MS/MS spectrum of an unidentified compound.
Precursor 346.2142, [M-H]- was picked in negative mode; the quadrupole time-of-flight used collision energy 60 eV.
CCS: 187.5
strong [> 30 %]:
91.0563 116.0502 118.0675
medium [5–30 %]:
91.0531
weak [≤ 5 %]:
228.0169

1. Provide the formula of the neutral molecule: C19H29N3O3
2. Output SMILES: CC(C)C(O)C(=O)NC(Cc1ccccc1)C(=O)N1CCN(C)CC1
